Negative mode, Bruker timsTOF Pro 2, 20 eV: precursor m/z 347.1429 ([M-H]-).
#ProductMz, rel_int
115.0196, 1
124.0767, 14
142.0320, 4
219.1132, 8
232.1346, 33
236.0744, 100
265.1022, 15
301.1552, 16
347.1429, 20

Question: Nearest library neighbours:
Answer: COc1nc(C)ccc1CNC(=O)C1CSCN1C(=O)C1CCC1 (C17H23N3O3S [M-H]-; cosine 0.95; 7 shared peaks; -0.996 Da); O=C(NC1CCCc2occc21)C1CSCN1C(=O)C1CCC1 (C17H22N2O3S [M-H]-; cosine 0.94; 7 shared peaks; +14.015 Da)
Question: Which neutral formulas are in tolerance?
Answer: C18H24N2O3S (-1.7 ppm), C12H27Cl2FN4O2 (+1.9 ppm), C11H21FN8O2S (+2.7 ppm); 67 CHNOPSFCl formulas within 10 ppm
Question: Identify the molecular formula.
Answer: C18H24N2O3S
Question: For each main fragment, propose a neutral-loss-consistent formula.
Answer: 301.1552 C17H21N2O3-; 265.1022 C13H17N2O2S-; 236.0744 C12H14NO2S-; 219.1132 C12H15N2O2-; 124.0767 C7H10NO-
Question: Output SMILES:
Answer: COc1ccc(CCNC(=O)C2CSCN2C(=O)C2CCC2)cc1
Question: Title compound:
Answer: 3-cyclobutanecarbonyl-N-[2-(4-methoxyphenyl)ethyl]-1,3-thiazolidine-4-carboxamide
